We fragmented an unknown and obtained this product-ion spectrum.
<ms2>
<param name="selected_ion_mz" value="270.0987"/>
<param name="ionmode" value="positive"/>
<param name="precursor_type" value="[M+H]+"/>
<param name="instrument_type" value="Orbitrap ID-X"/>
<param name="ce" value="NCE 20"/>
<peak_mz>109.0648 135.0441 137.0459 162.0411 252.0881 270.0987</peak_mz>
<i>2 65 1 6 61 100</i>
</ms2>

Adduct [M+H]+ -> M = 270.0987 - 1.0073 = 269.0914 Da
There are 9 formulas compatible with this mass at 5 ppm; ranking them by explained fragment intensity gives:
C13H11N5O2 +0.6 ppm, 100%
C10H12FN5O3 -3.7 ppm, 100%
C13H19NOS2 +2.3 ppm, 52%
C10H20FNO2S2 -2.0 ppm, 51%
Candidate C13H11N5O2 preferred (+0.6 ppm, RDBE 11); candidates such as C10H12FN5O3 achieve the same coverage only with more heteroatom kinds.
Assigned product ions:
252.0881 C13H10N5O+, loss of water (H2O)
162.0411 C6H4N5O+, loss of C7H8O
135.0441 C8H7O2+, loss of C5H5N5; methylenedioxybenzyl or methoxybenzoyl
For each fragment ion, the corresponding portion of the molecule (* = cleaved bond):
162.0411 *C(=O)Nc1nc2ncccn2n1
135.0441 *C(=O)c1ccc(OC)cc1
Verdict: COc1ccc(C(=O)Nc2nc3ncccn3n2)cc1 (formula C13H11N5O2).
